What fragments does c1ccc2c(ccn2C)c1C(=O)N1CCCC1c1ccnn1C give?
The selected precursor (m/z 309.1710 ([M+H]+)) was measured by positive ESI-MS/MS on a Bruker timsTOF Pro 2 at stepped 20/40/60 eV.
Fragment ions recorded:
77.0395 → 4 = C6H5+
103.0549 → 8
128.0501 → 2 = C9H6N+
130.0659 → 38 = C9H8N+
135.0924 → 3 = C8H11N2+
158.0612 → 100 = C10H8NO+
309.1717 → 7 = C18H21N4O+
